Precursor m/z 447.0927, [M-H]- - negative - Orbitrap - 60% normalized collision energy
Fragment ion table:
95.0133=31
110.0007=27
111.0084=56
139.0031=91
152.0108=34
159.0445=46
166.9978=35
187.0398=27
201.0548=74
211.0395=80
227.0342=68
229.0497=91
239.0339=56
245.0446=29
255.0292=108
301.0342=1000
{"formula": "C21H20O11", "groups": "phenol; alcohol; glycoside; benzene ring", "smiles": "CC1OC(Oc2cc(O)c3c(=O)c(O)c(-c4ccc(O)cc4)oc3c2O)C(O)C(O)C1O", "name": "Rhodionin", "reported_from": "Rhodiola rosea, Rhodiola crenulata, Rhodiola sachalinensis"}
